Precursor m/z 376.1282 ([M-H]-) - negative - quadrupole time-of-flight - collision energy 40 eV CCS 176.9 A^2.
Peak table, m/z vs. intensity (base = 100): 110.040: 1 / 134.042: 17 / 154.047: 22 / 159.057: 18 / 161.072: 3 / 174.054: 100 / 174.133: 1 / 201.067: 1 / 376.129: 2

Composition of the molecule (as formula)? C19H18F3N3O2
What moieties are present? amide; nitrile; benzene ring; pyridine; aryl fluoride
Please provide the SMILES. Cc1[nH]c(=O)c(C#N)c(C)c1CCC(=O)N(CC(F)F)c1ccccc1F
